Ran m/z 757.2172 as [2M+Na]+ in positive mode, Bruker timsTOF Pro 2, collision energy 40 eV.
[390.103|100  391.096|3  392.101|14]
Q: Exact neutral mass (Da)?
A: 367.1137
Q: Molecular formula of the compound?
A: C15H21N5O2S2
